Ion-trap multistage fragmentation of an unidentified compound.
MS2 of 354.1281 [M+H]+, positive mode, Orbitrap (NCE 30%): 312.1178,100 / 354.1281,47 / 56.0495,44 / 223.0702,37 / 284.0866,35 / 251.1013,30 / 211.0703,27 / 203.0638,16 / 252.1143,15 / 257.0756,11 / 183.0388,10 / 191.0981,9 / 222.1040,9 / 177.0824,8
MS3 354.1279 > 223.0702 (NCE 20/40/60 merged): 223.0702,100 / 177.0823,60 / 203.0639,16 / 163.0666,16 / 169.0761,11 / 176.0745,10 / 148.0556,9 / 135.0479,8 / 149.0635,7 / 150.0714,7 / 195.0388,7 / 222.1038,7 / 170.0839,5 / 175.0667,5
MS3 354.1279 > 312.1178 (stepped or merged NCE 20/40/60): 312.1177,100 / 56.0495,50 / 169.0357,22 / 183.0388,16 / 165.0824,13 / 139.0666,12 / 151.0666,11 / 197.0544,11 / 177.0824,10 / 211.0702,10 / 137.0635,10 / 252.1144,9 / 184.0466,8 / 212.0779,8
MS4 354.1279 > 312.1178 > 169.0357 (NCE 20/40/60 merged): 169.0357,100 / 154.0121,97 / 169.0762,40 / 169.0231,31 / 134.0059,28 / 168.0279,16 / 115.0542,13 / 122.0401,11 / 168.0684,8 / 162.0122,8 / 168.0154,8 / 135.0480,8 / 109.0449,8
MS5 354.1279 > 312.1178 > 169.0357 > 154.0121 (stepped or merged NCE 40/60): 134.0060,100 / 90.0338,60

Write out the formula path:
C16H21FN3O3S+ -(C5H9NO3)-> C11H12FN2S+
C16H21FN3O3S+ -(C2H2O)-> C14H19FN3O2S+ -(C6H11N2O2)-> C8H8FNS+ -(CH3)-> C7H5FNS+
formula: C16H20FN3O3S
smiles: C(C)(=O)NCC1CN(c2ccc(N3CCSCC3)c(F)c2)C(=O)O1
name: Sutezolid
